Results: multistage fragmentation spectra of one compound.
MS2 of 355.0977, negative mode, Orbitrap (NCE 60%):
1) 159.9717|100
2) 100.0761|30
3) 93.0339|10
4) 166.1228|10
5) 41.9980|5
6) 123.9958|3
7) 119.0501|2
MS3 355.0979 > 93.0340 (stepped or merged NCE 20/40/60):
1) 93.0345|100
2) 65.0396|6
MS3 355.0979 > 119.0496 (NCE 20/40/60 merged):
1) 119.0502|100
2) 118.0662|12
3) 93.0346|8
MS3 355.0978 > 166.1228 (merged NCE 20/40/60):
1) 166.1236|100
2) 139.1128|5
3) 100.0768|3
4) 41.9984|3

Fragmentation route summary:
C17H21Cl2N2O2- -(C11H16Cl2N2O)-> C6H5O-
C17H21Cl2N2O2- -(C7H5Cl2NO)-> C10H16NO-
Adduct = [M-H]-
Formula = C17H22Cl2N2O2
Smiles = CC(C)(C)C(=O)N1CCC(C(=O)Nc2ccc(Cl)c(Cl)c2)CC1
Name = N-(3,4-dichlorophenyl)-1-(2,2-dimethylpropanoyl)piperidine-4-carboxamide
